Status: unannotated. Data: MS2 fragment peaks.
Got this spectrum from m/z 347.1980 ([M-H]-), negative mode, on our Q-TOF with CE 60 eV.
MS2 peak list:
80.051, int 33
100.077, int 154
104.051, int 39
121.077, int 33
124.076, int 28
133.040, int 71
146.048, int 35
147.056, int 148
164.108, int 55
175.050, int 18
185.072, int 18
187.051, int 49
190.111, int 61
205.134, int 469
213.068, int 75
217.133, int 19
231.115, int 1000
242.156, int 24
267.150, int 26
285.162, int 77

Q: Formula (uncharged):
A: C19H28N2O4
Q: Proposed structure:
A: COC1(C(=O)Nc2cc(NC(=O)C(C)(C)C)ccc2C)CCOCC1
